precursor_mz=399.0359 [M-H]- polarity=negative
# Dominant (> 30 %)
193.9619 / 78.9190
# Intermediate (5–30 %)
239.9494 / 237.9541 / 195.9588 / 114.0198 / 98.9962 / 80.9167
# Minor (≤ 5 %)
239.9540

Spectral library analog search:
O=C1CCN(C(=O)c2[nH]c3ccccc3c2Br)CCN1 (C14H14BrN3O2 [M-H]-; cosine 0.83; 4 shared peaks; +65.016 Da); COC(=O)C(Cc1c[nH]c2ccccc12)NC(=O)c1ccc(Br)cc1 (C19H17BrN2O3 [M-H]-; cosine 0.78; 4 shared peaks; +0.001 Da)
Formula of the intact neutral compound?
C19H17BrN2O3
Is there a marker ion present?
78.9190 = bromide
How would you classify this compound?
Benzene and substituted derivatives
Structure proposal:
COC(=O)C(Cc1c[nH]c2ccccc12)NC(=O)c1ccccc1Br
Instrument:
Bruker timsTOF Pro 2
Which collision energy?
40 eV
Collision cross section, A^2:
182.2
